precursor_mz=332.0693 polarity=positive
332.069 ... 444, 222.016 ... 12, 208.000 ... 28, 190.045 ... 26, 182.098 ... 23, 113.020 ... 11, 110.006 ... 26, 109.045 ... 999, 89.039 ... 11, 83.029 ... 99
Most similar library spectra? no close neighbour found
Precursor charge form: [M+H]+
Elemental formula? C16H14FN3S2
Looking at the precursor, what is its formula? C16H15FN3S2+
Formula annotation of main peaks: 109.045 C7H6F+
Neutral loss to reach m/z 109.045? C9H9N3S2
Structure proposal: Fc1ccc(CSc2nnc(-c3cccs3)n2C2CC2)cc1
MS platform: Bruker timsTOF Pro 2
Collision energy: stepped 20/40/60 eV
Collision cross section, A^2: 174.2
